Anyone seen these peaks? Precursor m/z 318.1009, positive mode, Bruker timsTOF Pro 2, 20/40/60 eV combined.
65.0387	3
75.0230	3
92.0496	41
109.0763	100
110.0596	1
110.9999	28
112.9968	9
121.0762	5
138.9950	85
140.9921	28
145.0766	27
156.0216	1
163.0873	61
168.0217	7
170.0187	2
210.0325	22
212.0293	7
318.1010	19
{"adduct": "[M+H]+", "neutral_mass": "317.0931", "candidate_formulas": "C16H16ClN3O2 (+1.6 ppm), C11H16FN5O3S (-6.8 ppm), C13H20ClN3O2S (-9.0 ppm); 55 CHNOPSFCl formulas within 10 ppm", "formula": "C16H16ClN3O2", "fragments": "163.0873 C9H11N2O+; 138.9950 C7H4ClO+; 109.0763 C6H9N2+", "rdbe": "10", "smiles": "Cc1ccc(NC(=O)CCNC(=O)c2ccc(Cl)cc2)nc1"}
